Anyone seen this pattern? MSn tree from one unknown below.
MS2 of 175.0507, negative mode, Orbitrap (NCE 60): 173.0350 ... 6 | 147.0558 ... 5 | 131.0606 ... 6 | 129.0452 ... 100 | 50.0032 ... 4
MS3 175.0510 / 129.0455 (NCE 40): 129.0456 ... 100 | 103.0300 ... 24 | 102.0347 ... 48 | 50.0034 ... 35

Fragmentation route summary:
C9H7N2O2-, minus CH2O2 gives C8H5N2-
By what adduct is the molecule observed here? [M-H]-. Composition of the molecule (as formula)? C9H8N2O2. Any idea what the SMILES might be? O=C(O)Cc1c[nH]c2cnccc12.
